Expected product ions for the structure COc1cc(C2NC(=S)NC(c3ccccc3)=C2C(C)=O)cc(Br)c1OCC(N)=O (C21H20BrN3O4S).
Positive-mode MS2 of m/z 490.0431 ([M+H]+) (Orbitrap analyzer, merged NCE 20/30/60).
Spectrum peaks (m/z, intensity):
95.0491 (11) 105.0335 (73) 172.0759 (13)[C11H10NO+] 231.0588 (100)[C12H11N2OS+] 278.9654 (9) 291.0019 (19) 357.0124 (38)[C18H14BrO3+] 414.0339 (18)[C20H17BrNO4+]
